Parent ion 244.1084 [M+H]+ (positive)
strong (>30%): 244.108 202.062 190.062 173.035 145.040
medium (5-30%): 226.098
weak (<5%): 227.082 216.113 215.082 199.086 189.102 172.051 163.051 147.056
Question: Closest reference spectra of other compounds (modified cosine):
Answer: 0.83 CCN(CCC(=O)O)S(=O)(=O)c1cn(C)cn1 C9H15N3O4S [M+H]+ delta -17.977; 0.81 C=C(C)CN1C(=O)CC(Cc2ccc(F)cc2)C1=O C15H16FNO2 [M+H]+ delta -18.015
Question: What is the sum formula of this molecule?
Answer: C13H13N3O2
Question: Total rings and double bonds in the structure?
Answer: 9
Question: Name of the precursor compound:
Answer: N-(cyclopropylmethyl)-4-oxo-3,4-dihydroquinazoline-2-carboxamide
Question: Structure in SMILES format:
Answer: O=C(NCC1CC1)c1nc2ccccc2c(=O)[nH]1
Question: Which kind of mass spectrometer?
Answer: Bruker timsTOF Pro 2
Question: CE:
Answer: 20 eV
Question: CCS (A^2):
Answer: 156.4
